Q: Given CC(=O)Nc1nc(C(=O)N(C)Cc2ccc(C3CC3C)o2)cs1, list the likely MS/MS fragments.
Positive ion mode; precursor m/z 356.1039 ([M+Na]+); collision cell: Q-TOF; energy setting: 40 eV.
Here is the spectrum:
135.081[100] [C9H11O+]
222.032[48]
69.034[11] [C4H5O+]
79.053[8] [C6H7+]
107.048[5] [C7H7O+]
92.063[4] [C7H8+]
120.057[3]
107.052[3]
Collision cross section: 184.9
